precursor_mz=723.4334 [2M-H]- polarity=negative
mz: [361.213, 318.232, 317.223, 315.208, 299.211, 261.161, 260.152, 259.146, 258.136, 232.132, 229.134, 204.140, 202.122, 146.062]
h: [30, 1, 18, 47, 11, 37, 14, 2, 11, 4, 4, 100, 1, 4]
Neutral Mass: 362.2206
Formula: C20H30N2O4
Groups: carboxylic acid; amide; tertiary amine; benzene ring; morpholine
Smiles: CCC(C)N(CC(=O)O)C(=O)c1ccc(CN2CC(C)OC(C)C2)cc1
Name: 2-[N-(butan-2-yl)-1-{4-[(2,6-dimethylmorpholin-4-yl)methyl]phenyl}formamido]acetic acid
Instrument: Bruker timsTOF Pro 2
Collision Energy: 60 eV
Ccs: 275.5
